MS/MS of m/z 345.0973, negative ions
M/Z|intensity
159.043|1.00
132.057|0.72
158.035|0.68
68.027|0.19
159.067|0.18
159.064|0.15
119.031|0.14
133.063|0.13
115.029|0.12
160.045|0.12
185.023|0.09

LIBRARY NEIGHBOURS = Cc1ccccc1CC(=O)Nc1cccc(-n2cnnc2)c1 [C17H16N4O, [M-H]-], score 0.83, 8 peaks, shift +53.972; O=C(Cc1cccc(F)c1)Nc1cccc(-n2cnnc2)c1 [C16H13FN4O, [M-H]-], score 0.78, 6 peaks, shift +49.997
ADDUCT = [M-H]-
FORMULA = C17H13F3N4O
FRAGMENTS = 185.023 C9H4F3O-, 159.067 C8H7N4-, 159.043 C8H6F3-, 68.027 C2H2N3-
SMILES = O=C(Cc1ccccc1C(F)(F)F)Nc1cccc(-n2cnnc2)c1
INSTRUMENT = Bruker timsTOF Pro 2
COLLISION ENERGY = 60 eV
CCS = 180.5
